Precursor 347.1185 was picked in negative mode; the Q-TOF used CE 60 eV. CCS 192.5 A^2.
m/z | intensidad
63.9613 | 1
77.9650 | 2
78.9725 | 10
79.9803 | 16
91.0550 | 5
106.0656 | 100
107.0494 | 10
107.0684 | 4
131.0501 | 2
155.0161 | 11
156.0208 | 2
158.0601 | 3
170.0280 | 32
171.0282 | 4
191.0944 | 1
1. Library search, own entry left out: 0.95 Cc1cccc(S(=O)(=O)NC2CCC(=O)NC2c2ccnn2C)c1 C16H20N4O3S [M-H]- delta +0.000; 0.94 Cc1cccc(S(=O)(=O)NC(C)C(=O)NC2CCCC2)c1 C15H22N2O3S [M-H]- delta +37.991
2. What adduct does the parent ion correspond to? [M-H]-
3. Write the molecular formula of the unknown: C16H20N4O3S
4. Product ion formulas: 170.0280 C7H8NO2S-, 155.0161 C7H7O2S-, 106.0656 C7H8N-, 79.9803 H2NO2S-, 78.9725 HNO2S-
5. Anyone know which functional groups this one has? lactam, sulfonamide, benzene ring, pyrazole
6. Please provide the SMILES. Cc1cccc(S(=O)(=O)NC2CC(=O)N(C)C2c2ccnn2C)c1
